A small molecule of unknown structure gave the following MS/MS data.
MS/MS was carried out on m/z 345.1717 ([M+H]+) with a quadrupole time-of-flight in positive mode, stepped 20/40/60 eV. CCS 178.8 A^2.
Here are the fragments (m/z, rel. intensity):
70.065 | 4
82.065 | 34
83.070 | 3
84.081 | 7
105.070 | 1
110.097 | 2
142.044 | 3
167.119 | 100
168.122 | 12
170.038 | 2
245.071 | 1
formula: C18H21FN4O2
smiles: O=C(CN1CCCC1c1nc(Cc2ccc(F)cc2)no1)NC1CC1
